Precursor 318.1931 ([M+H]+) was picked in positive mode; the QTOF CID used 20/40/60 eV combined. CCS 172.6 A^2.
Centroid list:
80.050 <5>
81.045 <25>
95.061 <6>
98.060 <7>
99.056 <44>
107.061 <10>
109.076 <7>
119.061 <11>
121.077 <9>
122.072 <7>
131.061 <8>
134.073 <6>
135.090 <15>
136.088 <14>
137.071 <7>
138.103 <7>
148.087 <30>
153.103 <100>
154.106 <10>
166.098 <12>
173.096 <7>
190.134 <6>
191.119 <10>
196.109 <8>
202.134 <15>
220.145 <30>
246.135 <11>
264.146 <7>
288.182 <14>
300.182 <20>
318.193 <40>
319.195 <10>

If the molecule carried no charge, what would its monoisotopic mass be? 317.1852. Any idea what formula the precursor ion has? C16H24N5O2+. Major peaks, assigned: 220.145 C12H18N3O+, 153.103 C8H13N2O+, 99.056 C4H7N2O+. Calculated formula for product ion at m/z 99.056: C4H7N2O+. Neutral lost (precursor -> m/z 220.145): C4H6N2O. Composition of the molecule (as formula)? C16H23N5O2. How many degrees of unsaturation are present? 8. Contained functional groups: secondary amine; pyrazole. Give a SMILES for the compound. CCc1nnc(CNC2CCOC2c2ccnn2CC2CC2)o1.
